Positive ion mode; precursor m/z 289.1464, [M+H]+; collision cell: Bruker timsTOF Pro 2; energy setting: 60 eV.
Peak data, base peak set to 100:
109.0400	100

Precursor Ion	C15H18FN4O+
Formula	C15H17FN4O
Rdbe	9
Groups	amide, secondary amine, benzene ring, piperazine, pyrazole, aryl fluoride
Smiles	Cn1nccc1C(=O)N1CCNCC1c1cccc(F)c1
Name	2-(3-fluorophenyl)-1-(1-methyl-1H-pyrazole-5-carbonyl)piperazine
